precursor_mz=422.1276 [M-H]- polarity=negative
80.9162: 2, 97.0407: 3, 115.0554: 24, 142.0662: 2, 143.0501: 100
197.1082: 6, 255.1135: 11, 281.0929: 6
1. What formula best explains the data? C23H22ClN3O3
2. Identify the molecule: (3E)-N-(3-chloro-2-methylphenyl)-3-{2-[(naphthalen-2-yloxy)acetyl]hydrazinylidene}butanamide
3. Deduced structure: c1(OCC(=O)NN=C(C)CC(=O)Nc2cccc(Cl)c2C)ccc2ccccc2c1
4. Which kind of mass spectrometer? Orbitrap ID-X, MSn scans merged into one pseudo-MS2
5. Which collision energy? stepped or merged NCE 15/20/40/60
